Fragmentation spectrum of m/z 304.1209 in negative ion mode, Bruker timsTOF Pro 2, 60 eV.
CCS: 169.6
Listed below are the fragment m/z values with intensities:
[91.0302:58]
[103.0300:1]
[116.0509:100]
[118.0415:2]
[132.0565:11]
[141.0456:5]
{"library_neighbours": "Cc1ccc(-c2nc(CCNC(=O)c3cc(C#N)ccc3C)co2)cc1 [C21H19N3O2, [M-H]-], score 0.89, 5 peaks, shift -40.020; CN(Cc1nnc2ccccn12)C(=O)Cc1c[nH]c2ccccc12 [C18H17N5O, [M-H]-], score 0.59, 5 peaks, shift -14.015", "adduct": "[M-H]-", "neutral_mass": "305.1277", "candidate_formulas": "C17H15N5O (+1.7 ppm), C11H17F2N5O3 (-5.8 ppm), C12H21FN3O3P (-7.5 ppm); 30 CHNOPSFCl formulas within 10 ppm", "formula": "C17H15N5O", "precursor_ion": "C17H14N5O-", "fragments": "141.0456 C9H5N2-, 132.0565 C7H6N3-, 116.0509 C8H6N-", "smiles": "O=C(NCCc1nnc2ccccn12)c1cc2ccccc2[nH]1"}
